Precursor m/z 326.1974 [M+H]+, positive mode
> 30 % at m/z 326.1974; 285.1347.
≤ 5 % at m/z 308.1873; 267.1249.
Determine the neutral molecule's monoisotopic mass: 325.1903
Which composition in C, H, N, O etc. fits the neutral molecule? C18H23N5O
Putative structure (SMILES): CCCNC(=O)c1c(N)n(CC(C)C)c2nc3ccccc3nc12
Instrument: Orbitrap ID-X
CE: 20% (normalized)
